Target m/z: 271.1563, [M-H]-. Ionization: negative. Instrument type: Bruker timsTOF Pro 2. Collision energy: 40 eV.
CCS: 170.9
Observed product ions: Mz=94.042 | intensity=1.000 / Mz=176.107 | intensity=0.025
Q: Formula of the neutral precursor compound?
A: C15H20N4O
Q: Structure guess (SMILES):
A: CC(NC(=O)c1ccccc1C(C)(C)C)c1nc[nH]n1
Q: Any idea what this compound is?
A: 2-tert-butyl-N-[1-(1H-1,2,4-triazol-3-yl)ethyl]benzamide
